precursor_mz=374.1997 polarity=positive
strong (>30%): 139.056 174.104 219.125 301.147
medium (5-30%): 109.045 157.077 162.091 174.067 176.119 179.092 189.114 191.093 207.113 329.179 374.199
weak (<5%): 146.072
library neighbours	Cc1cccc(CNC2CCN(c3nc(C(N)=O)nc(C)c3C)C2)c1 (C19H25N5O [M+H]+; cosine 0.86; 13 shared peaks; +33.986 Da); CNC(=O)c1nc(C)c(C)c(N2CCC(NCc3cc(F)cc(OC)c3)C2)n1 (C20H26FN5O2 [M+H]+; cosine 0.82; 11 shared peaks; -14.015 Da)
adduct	[M+H]+
formula	C19H24FN5O2
fragments	329.179 C18H22FN4O+, 301.147 C16H18FN4O+, 179.092 C8H11N4O+, 162.091 C10H12NO+, 139.056 C8H8FO+, 109.045 C7H6F+
neutral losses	CH3NO (formamide (or NH3 + CO)) to 329.179
diagnostic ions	109.045 = fluorobenzyl
smiles	COc1cc(F)cc(CNC2CCN(c3nc(C(N)=O)nc(C)c3C)C2)c1
instrument	Bruker timsTOF Pro 2
collision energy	40 eV
ccs	190.2
